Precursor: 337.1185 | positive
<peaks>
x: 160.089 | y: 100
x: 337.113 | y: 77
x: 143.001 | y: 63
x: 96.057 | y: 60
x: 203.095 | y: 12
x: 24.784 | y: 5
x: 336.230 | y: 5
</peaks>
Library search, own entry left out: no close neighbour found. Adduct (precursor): [M+H]+. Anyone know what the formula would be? C14H17ClN6O2. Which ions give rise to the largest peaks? 143.001 C5H4ClN2O+, 96.057 C4H6N3+. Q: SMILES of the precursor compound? c1nccc(NC2COCCC2NC(=O)c2c(Cl)cnn2C)n1. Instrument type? Bruker timsTOF Pro 2. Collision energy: 40 eV. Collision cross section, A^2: 199.7.
